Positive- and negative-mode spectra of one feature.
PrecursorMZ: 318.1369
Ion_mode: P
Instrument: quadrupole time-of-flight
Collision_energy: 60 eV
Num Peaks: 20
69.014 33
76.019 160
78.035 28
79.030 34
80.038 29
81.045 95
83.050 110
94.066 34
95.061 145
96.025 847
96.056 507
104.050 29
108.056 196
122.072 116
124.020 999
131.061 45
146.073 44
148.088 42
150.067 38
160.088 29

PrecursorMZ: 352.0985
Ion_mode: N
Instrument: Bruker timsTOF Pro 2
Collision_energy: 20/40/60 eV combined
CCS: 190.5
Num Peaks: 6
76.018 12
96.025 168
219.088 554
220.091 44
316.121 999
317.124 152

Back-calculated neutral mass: 317.1296 from 318.1369 as [M+H]+; 317.1291 from 352.0985 as [M+Cl]-.
Assigned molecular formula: C15H16FN5O2
Major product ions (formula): from the [M+H]+ precursor, 124.020 C6H3FNO+, 122.072 C6H8N3+, 108.056 C5H6N3+, 96.025 C5H3FN+, 83.050 C5H7O+
Give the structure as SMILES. O=C(NC1CCOCC1Nc1ccncn1)c1ccncc1F
